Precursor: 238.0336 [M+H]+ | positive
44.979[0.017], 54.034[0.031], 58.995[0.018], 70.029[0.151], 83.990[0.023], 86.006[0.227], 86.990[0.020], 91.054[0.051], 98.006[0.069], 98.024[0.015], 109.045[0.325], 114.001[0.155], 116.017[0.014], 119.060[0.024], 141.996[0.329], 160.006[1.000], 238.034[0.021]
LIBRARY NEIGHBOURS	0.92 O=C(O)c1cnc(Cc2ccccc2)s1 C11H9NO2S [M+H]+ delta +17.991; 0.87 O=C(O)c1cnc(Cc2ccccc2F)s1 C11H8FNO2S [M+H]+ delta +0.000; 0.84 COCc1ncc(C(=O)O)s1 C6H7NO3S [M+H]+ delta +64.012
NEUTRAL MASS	237.0260
FORMULA	C11H8FNO2S
FRAGMENTS	141.996 C5H4NO2S+, 109.045 C7H6F+, 86.006 C3H4NS+
DIAGNOSTIC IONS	109.045 = fluorobenzyl, 91.054 = benzyl/tropylium
SMILES	OC(=O)c1cnc(Cc2ccc(F)cc2)s1
INSTRUMENT	Orbitrap ID-X
COLLISION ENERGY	NCE 45
